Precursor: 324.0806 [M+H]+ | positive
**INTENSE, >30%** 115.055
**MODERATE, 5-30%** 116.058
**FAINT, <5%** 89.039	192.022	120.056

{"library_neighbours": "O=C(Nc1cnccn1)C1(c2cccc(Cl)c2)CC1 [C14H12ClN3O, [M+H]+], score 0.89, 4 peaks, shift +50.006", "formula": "C17H13N3O2S", "fragments": "115.055 C9H7+", "smiles": "Cn1cc(-c2nc(C(=O)OCC#Cc3ccccc3)cs2)cn1", "name": "3-phenylprop-2-yn-1-yl 2-(1-methyl-1H-pyrazol-4-yl)-1,3-thiazole-4-carboxylate", "instrument": "Bruker timsTOF Pro 2", "collision_energy": "40 eV", "ccs": "177.2"}
